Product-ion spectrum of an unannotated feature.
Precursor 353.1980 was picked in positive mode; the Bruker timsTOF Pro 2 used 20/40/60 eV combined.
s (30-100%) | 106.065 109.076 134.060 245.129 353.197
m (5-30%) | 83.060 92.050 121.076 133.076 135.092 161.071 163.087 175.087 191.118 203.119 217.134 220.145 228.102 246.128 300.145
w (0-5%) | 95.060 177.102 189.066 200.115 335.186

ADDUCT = [M+H]+
FORMULA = C20H24N4O2
NAME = 1-[(4-carbamoylphenyl)methyl]-N-(3-methylpyridin-2-yl)piperidine-3-carboxamide
SMILES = Cc1cccnc1NC(=O)C1CCCN(Cc2ccc(C(N)=O)cc2)C1
